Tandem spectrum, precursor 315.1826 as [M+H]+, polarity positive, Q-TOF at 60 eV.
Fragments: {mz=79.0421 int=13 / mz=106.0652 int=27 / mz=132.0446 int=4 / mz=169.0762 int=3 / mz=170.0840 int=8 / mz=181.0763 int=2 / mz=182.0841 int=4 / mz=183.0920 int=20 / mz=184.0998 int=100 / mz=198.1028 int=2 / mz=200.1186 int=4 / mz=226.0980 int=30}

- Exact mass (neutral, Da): 314.1743
- What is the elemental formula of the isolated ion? C17H23N4O2+
- Determine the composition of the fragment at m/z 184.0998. C12H12N2+
- Formula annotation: C17H22N4O2
- Which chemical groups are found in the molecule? alcohol, aniline nitrogen, urea, benzene ring, pyridine
- Substance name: 3-(4-hydroxybutan-2-yl)-1-({4-[(pyridin-4-yl)amino]phenyl}methyl)urea
- Report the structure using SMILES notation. CC(CCO)NC(=O)NCc1ccc(Nc2ccncc2)cc1
